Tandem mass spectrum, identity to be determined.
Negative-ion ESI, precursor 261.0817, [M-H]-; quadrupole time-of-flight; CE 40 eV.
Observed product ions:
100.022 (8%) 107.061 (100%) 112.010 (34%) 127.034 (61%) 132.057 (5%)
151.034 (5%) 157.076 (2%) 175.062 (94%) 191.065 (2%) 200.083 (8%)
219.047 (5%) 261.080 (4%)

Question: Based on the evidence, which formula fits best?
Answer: C12H14N4OS
Question: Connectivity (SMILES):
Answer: Cc1nc(NC(=O)c2cc(C3CC3)[nH]n2)sc1C
